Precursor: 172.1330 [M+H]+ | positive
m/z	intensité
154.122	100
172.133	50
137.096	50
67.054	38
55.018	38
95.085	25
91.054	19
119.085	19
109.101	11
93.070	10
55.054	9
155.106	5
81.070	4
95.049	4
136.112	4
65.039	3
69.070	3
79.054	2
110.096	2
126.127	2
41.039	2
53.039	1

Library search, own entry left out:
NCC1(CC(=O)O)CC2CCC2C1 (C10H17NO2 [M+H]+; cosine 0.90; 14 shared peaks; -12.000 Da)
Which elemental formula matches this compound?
C9H17NO2
Determine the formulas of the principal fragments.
154.122 C9H16NO+, 137.096 C9H13O+, 95.085 C7H11+, 67.054 C5H7+, 55.018 C3H3O+
Precursor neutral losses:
H2O (water) to 154.122
What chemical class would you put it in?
Amino acids, peptides, and analogues
Enter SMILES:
NCC1(CC(=O)O)CCCCC1
Q: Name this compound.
gabapentin
MS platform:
Orbitrap ID-X, MSn scans merged into one pseudo-MS2
CE:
stepped or merged NCE 20/30/40/60
